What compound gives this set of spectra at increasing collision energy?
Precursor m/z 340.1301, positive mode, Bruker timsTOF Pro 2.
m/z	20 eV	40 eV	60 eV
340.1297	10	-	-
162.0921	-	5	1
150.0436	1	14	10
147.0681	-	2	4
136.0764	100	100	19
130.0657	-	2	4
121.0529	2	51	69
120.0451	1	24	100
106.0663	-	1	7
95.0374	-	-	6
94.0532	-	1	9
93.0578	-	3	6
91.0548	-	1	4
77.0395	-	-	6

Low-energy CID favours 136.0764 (C8H10NO+), whereas high-energy CID favours 120.0451 (C7H6NO+).
{"adduct": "[M+H]+", "fragments": "150.0436 C7H6N2O2+, 136.0764 C8H10NO+, 121.0529 C7H7NO+, 120.0451 C7H6NO+", "formula": "C18H17N3O4", "smiles": "COc1ccccc1N1CCC(Nc2ccc3oc(=O)[nH]c3c2)C1=O"}
